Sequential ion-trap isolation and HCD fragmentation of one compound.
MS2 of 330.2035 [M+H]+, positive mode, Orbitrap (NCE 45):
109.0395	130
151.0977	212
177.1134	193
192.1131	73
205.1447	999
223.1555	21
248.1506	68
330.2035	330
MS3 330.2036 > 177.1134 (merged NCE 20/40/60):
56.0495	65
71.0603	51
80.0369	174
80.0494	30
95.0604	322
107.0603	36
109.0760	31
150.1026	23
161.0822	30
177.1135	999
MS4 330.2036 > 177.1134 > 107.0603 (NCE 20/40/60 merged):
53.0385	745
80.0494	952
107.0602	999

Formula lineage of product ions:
C16H24N7O+ -(C7H11N3O)-> C9H13N4+ -(C3H6N2)-> C6H7N2+
Question: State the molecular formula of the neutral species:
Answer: C16H23N7O
Question: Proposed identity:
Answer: N-{1-[6-(DIMETHYLAMINO)PYRIMIDIN-4-YL]PIPERIDIN-3-YL}-1-METHYL-1H-PYRAZOLE-5-CARBOXAMIDE
Question: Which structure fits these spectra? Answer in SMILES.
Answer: CN(C)c1cc(N2CCCC(NC(=O)c3ccnn3C)C2)ncn1
